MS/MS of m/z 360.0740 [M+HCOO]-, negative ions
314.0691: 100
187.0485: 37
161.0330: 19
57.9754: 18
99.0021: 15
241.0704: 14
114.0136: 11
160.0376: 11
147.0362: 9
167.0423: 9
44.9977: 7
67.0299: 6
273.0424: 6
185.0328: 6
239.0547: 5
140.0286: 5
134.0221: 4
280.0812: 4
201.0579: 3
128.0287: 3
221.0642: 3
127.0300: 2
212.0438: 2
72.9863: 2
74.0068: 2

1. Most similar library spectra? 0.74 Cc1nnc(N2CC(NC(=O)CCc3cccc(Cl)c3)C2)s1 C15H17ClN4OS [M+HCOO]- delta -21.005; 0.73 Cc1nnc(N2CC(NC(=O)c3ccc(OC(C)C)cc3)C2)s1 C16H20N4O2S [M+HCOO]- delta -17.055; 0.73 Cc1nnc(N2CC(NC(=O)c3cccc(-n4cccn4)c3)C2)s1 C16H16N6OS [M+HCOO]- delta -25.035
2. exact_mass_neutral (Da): 315.0766
3. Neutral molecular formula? C12H12F3N5S
4. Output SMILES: c1nc(NC2CN(c3nnc(C)s3)C2)ccc1C(F)(F)F
5. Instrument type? Orbitrap ID-X, MSn scans merged into one pseudo-MS2
6. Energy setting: NCE 15/20/40/60 merged
